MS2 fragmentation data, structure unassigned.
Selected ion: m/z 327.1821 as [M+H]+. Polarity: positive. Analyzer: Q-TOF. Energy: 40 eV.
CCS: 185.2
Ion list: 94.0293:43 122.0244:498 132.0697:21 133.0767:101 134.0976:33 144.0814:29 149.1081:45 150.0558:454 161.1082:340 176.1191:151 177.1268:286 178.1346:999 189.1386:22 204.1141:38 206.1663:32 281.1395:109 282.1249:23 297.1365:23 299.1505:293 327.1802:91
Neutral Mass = 326.1743
Formula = C18H22N4O2
Rdbe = 10
Smiles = CCOc1ncccc1C(=O)NCc1ccnc(N2CCCC2)c1
